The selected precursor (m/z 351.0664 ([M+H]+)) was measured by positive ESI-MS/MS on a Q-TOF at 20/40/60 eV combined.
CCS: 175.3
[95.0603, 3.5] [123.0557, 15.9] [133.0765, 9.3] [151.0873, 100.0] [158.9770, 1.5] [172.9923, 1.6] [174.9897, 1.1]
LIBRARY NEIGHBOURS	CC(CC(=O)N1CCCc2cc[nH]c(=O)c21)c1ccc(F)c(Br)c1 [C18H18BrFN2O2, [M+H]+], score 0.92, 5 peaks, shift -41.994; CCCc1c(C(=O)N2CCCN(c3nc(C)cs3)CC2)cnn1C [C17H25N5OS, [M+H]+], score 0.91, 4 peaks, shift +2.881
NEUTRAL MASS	350.0589
FORMULA	C17H16Cl2N2O2
FRAGMENTS	151.0873 C8H11N2O+, 133.0765 C8H9N2+, 123.0557 C6H7N2O+, 95.0603 C5H7N2+
RDBE	10
GROUPS	amide, benzene ring, pyridine, aryl chloride
SMILES	C(CC(=O)N1CCCc2cc[nH]c(=O)c21)c1ccc(Cl)cc1Cl
